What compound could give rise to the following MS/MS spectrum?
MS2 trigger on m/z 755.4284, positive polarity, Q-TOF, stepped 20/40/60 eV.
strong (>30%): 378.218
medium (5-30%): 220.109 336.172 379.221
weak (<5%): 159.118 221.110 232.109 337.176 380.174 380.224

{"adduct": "[2M+H]+", "formula": "C23H27N3O2", "smiles": "Cc1ccc(C2CC(C)N(C(=O)c3cc(C(C)C)nc4onc(C)c34)C2)cc1"}
